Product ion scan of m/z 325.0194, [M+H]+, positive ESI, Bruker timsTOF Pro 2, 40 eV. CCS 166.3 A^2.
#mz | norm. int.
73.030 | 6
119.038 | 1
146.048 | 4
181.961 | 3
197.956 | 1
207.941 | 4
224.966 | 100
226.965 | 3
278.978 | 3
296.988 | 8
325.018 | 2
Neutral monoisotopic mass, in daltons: 324.0110. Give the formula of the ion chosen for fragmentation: C13H14BrN2O3+. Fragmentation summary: 296.988 C11H10BrN2O3+; 278.978 C11H8BrN2O2+; 224.966 C8H6BrN2O+; 207.941 C8H3BrNO+; 146.048 C8H6N2O+; 73.030 C3H5O2+. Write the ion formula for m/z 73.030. C3H5O2+. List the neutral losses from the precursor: C2H4 (ethylene) to 296.988; C2H6O (ethanol) to 278.978. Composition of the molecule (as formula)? C13H13BrN2O3. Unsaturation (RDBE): 8. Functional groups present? ester, benzene ring, pyrimidine, aryl bromide. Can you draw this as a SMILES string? c1cc2c(=O)n(CCC(=O)OCC)cnc2cc1Br.
